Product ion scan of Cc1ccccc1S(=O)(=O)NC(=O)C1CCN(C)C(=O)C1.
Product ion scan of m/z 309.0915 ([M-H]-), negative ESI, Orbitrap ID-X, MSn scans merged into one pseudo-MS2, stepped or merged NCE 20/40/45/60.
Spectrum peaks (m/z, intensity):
309.092	999	C14H17N2O4S-
291.081	83	C14H15N2O3S-
170.028	284	C7H8NO2S-
155.017	105	C7H7O2S-
107.050	343
91.055	60	C7H7-
78.973	101	HNO2S-
41.998	193	CNO-
